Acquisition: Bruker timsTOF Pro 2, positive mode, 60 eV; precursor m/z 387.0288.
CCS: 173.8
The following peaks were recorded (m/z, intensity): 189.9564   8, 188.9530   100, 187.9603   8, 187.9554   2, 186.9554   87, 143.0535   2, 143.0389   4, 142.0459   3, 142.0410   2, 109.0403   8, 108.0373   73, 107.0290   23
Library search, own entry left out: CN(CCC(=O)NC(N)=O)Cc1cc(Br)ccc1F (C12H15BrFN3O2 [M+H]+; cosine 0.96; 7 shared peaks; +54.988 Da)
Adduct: [M+H]+
Which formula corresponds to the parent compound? C14H16BrFN4OS
Assigned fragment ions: 186.9554 C7H5BrF+; 108.0373 C7H5F+; 107.0290 C7H4F+
Please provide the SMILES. Cn1c(SCc2ccc(F)cc2Br)nnc1N1CCOCC1
